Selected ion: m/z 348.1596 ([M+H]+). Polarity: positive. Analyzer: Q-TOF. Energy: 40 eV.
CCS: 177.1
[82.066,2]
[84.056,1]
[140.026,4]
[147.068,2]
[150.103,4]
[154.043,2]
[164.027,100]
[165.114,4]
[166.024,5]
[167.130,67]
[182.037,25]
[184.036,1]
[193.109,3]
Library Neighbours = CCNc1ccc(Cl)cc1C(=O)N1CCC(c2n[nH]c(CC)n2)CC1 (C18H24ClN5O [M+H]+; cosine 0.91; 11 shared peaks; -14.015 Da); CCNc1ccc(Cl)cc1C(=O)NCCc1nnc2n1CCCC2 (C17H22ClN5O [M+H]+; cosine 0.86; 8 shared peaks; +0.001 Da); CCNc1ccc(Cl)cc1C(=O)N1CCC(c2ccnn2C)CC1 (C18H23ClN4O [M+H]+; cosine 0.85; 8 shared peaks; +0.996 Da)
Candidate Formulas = C17H22ClN5O (+3.0 ppm), C9H26ClN7O3S (+4.9 ppm), C15H26NO6P (+7.3 ppm); 59 CHNOPSFCl formulas within 10 ppm
Formula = C17H22ClN5O
Groups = amide, aniline nitrogen, benzene ring, piperidine, aryl chloride
Smiles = CCNc1ccc(Cl)cc1C(=O)N1CCC(c2nncn2C)CC1
